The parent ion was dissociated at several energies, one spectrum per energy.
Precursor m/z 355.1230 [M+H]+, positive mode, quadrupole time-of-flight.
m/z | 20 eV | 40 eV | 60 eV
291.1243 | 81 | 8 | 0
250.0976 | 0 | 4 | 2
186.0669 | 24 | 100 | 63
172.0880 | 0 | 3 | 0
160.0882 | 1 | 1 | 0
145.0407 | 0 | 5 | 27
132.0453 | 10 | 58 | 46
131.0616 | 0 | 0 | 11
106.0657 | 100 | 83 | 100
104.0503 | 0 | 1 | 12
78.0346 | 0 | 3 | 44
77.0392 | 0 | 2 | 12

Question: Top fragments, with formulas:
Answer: 291.1243 C17H15N4O+; 186.0669 C10H8N3O+; 132.0453 C8H6NO+; 106.0657 C7H8N+; 104.0503 C7H6N+; 78.0346 C5H4N+; 77.0392 C6H5+
Question: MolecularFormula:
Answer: C18H18N4O2S
Question: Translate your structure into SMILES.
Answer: Cc1c(C(=O)Nc2ccccc2CS(C)=O)cnn1-c1ccccn1
